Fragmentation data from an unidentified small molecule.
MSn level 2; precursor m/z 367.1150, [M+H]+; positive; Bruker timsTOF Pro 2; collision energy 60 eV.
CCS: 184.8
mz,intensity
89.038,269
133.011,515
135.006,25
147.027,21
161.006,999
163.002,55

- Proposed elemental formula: C17H22N2O3S2
- Which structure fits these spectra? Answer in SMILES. CCN(C1CCN(C(=O)c2cc3ccccc3s2)CC1)S(C)(=O)=O
